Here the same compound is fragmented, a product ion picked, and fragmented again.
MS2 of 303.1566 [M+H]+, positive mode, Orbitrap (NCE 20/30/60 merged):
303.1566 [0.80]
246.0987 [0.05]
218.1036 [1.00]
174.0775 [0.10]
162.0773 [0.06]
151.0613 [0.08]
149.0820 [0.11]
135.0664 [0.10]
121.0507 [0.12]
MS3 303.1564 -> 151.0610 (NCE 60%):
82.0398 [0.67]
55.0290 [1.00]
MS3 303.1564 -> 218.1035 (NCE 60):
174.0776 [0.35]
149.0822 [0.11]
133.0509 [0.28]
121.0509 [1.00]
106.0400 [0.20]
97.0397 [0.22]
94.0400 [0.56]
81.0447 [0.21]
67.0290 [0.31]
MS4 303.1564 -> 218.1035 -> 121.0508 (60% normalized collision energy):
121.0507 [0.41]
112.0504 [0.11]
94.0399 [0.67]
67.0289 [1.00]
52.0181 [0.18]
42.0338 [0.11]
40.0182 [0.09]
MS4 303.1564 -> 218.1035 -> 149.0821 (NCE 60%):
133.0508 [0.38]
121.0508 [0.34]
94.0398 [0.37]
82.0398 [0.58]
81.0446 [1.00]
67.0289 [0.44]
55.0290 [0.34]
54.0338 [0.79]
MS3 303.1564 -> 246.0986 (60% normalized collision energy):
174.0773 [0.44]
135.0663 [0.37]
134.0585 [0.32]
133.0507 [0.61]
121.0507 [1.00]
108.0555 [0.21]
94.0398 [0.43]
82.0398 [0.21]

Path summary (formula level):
C14H19N6O2+ -(C4H7NO)-> C10H12N5O+ -(C5H7NO)-> C5H5N4+
C14H19N6O2+ -(C3H7N)-> C11H12N5O2+
Formula	C14H18N6O2
Smiles	Cc1nnc2c(N3CCOC(C(=O)NC4CC4)C3)nccn12
